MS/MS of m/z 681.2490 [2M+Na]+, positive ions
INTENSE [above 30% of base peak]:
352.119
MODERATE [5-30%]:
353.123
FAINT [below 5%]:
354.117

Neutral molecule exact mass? 329.1295
Molecular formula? C18H20ClN3O
Fragment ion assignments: 352.119 C18H20ClN3NaO+
Instrument: Bruker timsTOF Pro 2
CE: 20 eV
CCS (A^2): 259.2
